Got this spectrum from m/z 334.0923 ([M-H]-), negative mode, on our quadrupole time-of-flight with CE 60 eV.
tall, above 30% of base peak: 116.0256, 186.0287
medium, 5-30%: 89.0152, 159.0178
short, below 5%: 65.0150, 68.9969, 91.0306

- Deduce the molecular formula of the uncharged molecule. C15H12F3N5O
- Functional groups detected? amide; nitrile; pyridine; trifluoromethyl
- What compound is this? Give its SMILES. C(CNc1nc(C(F)(F)F)ccc1C#N)NC(=O)c1cccnc1
